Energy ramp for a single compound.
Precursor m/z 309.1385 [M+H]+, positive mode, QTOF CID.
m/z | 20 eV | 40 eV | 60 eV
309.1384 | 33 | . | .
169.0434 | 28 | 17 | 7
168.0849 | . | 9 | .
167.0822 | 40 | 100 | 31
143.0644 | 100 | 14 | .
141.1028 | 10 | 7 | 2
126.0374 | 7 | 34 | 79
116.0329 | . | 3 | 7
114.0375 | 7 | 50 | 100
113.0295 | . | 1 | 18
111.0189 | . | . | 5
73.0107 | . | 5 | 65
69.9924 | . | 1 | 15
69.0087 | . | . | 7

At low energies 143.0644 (C6H11N2S+) dominates the spectrum; 114.0375 (C5H8NS+) does so at high energies.
FRAGMENTS: 169.0434 C7H9N2OS+; 167.0822 C8H11N2O2+; 143.0644 C6H11N2S+; 126.0374 C6H8NS+; 114.0375 C5H8NS+; 113.0295 C5H7NS+
FORMULA: C14H20N4O2S
SMILES: Cc1cnc(CCNC(=O)Nc2cc(C(C)(C)C)on2)s1
